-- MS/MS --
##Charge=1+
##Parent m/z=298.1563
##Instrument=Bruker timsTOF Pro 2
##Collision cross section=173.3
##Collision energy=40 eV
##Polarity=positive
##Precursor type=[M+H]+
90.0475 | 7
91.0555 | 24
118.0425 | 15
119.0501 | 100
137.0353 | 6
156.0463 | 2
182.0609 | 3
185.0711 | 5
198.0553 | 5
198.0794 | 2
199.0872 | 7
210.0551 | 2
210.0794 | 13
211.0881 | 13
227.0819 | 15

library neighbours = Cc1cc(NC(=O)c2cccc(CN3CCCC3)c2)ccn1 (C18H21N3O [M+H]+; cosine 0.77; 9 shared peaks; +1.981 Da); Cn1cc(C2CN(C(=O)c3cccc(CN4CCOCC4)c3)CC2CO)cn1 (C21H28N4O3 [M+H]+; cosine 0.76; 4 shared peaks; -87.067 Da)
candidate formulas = C17H19N3O2 (+4.4 ppm), C9H23N5O4S (+6.6 ppm), C14H23N3O2S (-7.0 ppm); 22 CHNOPSFCl formulas within 10 ppm
formula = C17H19N3O2
smiles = C(=O)(Nc1cnccc1O)c1cccc(CN2CCCC2)c1
